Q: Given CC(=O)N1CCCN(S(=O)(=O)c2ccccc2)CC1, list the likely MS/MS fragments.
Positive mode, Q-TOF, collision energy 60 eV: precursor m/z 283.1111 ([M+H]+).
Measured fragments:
large (30-100%): 99.092 [C5H11N2+]	77.039 [C6H5+] | medium (5-30%): 70.065 [C4H8N+]	68.050 [C4H6N+]	82.065 [C5H8N+]	85.076 [C4H9N2+]	141.000 [C6H5O2S+]	71.060 [C3H7N2+] | small (0-5%): 83.073 [C5H9N+]
